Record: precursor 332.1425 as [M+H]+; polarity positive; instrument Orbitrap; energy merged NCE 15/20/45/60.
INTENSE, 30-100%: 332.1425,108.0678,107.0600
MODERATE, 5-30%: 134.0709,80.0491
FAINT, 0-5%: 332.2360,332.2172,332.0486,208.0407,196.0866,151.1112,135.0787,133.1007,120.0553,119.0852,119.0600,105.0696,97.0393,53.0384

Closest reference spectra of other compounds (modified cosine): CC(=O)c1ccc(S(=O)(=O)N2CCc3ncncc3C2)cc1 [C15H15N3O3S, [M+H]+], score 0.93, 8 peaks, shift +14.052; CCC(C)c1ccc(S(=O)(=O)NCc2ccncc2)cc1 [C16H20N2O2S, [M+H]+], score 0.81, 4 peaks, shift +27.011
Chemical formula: C17H21N3O2S
Assigned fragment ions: 135.0787 C7H9N3+, 134.0709 C7H8N3+, 120.0553 C6H6N3+, 108.0678 C6H8N2+, 107.0600 C6H7N2+
What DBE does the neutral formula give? 9
2D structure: Cc1cc(C)c(C)c(S(=O)(=O)N2CCc3ncncc3C2)c1C
